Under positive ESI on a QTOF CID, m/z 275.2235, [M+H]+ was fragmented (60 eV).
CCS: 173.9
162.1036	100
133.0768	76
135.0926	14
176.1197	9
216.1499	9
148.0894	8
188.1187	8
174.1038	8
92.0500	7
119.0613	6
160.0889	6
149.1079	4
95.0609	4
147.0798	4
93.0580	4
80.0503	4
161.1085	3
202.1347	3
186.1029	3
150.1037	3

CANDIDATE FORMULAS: C16H26N4 (+1.7 ppm), C13H27FN4O (-2.4 ppm), C15H31ClN2 (-4.9 ppm), C15H30O4 (+6.6 ppm)
FORMULA: C16H26N4
FRAGMENTS: 216.1499 C13H18N3+, 176.1197 C10H14N3+, 162.1036 C9H12N3+, 135.0926 C8H11N2+, 133.0768 C8H9N2+
SMILES: c1(C2CC2)nc(C)cc(N2CCC(NC(C)C)CC2)n1
NAME: 1-(2-cyclopropyl-6-methylpyrimidin-4-yl)-N-(propan-2-yl)piperidin-4-amine
